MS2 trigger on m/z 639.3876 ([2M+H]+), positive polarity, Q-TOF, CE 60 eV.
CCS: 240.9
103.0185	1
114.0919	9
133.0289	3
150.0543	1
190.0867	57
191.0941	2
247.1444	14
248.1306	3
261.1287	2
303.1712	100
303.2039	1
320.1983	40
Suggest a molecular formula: C17H25N3O3
Structural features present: amide; primary amine; benzene ring
Please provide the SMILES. CCCNC(=O)c1cccc(C(=O)N2CCCOC(CN)C2)c1
